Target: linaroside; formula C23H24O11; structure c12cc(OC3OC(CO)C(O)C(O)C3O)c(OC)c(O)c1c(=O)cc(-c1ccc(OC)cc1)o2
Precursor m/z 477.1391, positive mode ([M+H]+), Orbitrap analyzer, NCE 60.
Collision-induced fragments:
<pre>
168.0052/3
186.0157/3
300.0628/100 [C16H12O6+]
315.0864/20 [C17H15O6+]
</pre>
